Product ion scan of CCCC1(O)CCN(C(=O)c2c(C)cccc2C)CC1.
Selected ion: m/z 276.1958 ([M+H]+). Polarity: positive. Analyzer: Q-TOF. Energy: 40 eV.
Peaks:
mass/charge	Height	label
77.0395	5	C6H5+
79.0548	6	C6H7+
103.0549	6	C8H7+
105.0704	72	C8H9+
133.0655	100	C9H9O+
